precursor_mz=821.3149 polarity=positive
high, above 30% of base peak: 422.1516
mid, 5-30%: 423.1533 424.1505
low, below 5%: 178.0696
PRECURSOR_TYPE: [2M+Na]+. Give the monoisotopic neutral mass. 399.1617. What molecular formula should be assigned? C21H25N3O3S. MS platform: Bruker timsTOF Pro 2. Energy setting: 60 eV. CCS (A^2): 281.1.
